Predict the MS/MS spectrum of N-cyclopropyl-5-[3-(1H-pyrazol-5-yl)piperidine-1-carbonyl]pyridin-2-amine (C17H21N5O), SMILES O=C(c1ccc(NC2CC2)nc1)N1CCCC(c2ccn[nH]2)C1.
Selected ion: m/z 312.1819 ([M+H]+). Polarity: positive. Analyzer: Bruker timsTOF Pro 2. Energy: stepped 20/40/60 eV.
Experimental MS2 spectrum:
Low [<5%]: 78.035 [C5H4N+] 132.069 [C8H8N2+]
Mid [5-30%]: 106.066 [C7H8N+] 118.053 [C7H6N2+] 133.077 [C8H9N2+] 312.182 [C17H22N5O+]
High [>30%]: 161.072 [C9H9N2O+]
CCS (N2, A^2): 175.7
